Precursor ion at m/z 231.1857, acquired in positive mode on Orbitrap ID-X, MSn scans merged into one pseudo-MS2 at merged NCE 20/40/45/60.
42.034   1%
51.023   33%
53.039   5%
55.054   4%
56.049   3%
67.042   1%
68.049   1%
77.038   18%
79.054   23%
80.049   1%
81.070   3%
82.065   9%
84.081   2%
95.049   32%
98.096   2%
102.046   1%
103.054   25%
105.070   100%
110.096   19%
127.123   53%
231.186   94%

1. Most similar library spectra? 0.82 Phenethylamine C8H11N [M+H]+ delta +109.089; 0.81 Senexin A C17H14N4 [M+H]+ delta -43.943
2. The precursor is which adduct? [M+H]+
3. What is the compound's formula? C15H22N2
4. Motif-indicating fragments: 77.038 = phenyl
5. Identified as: (R)-N-((S)-1-phenylethyl)quinuclidin-3-amine
6. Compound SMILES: CC(NC1CN2CCC1CC2)c1ccccc1
